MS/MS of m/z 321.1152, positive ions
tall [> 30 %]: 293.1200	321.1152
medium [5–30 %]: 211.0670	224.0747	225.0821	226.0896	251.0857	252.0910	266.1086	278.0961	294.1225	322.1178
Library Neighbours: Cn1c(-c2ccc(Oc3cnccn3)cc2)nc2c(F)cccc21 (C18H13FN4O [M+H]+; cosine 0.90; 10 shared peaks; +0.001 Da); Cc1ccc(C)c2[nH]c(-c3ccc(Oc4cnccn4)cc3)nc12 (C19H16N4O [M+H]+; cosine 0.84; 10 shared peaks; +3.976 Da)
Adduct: [M+H]+
Formula: C18H13FN4O
Fragments: 293.1200 C17H14FN4+, 225.0821 C14H10FN2+, 224.0747 C14H9FN2+
Smiles: Cn1c(-c2ccc(Oc3cnccn3)cc2)nc2cc(F)ccc21
Instrument: Bruker timsTOF Pro 2
Collision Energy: stepped 20/40/60 eV
Ccs: 177.8
